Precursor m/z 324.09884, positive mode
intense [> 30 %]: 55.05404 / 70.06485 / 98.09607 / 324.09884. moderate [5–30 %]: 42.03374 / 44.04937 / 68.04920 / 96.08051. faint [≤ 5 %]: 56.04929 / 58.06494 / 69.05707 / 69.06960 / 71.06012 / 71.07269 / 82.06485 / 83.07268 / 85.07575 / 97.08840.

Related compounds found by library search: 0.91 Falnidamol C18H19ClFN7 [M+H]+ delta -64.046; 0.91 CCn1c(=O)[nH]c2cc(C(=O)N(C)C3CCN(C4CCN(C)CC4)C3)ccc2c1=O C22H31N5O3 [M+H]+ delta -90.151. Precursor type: [M+H]+. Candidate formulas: C12H16F3N3O2S (+0.1 ppm), C9H14F5N3O4 (+3.5 ppm), C9H18ClN7O2S (-4.8 ppm); 29 CHNOPSFCl formulas within 5 ppm. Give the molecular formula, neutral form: C12H16F3N3O2S. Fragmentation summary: 98.09607 C6H12N+; 70.06485 C4H8N+; 55.05404 C4H7+. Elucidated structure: CN1CCC(NS(=O)(=O)c2cccnc2C(F)(F)F)CC1. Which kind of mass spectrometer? Orbitrap ID-X. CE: NCE 20/30/45/60 merged.
